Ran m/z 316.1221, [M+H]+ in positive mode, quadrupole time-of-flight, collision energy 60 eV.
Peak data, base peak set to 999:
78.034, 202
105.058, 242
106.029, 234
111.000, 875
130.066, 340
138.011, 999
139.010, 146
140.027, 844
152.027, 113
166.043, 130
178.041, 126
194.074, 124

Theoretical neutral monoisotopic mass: 315.1138. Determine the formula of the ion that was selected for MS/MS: C17H19ClN3O+. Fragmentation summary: 166.043 C9H9ClN+, 140.027 C7H7ClN+, 138.011 C7H5ClN+, 130.066 C9H8N+, 111.000 C6H4Cl+, 106.029 C6H4NO+, 105.058 C7H7N+, 78.034 C5H4N+. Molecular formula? C17H18ClN3O. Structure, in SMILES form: O=C(NC1CCN(c2ccc(Cl)cc2)CC1)c1ccncc1. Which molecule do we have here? N-[1-(4-chlorophenyl)piperidin-4-yl]pyridine-4-carboxamide.
